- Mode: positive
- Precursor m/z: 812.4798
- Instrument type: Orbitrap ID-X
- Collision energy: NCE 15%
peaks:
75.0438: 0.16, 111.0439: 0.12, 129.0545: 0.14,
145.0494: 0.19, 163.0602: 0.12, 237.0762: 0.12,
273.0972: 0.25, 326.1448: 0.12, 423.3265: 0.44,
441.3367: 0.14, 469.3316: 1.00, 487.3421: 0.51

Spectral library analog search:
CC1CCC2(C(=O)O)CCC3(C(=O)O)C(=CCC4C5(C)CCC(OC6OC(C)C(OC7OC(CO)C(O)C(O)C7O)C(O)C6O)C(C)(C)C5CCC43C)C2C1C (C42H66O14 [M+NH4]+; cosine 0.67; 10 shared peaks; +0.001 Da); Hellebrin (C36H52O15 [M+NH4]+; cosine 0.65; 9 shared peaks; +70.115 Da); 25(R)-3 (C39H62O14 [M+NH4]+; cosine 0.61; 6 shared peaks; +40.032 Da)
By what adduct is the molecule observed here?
[M+NH4]+
If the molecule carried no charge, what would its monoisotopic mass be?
794.4453
State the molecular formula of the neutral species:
C42H66O14
NP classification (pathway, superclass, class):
Terpenoids > Triterpenoids > Ursane and Taraxastane triterpenoids
Proper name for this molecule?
Quinovic acid glycoside 2
Report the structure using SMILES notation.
CC1CCC2(C(=O)O)CCC3(C(=O)O)C(=CCC4C5(C)CCC(OC6OC(C)C(O)C(OC7OC(CO)C(O)C(O)C7O)C6O)C(C)(C)C5CCC43C)C2C1C
Taxa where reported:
Uncaria tomentosa
